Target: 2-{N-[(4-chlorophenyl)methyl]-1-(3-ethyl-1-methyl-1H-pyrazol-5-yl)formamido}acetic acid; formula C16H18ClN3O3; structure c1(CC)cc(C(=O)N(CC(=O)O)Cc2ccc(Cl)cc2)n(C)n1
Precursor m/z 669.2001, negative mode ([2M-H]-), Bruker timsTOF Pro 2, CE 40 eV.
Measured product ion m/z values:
+++ > 30 %: m/z 334.096 [C16H17ClN3O3-]
++ 5–30 %: m/z 109.077 [C6H9N2-] 125.016 [C7H6Cl-] 180.022 [C9H7ClNO-] 272.096 [C15H15ClN3-] 290.106 [C15H17ClN3O-]
+ ≤ 5 %: m/z 153.012 [C8H6ClO-] 160.087 [C9H10N3-]
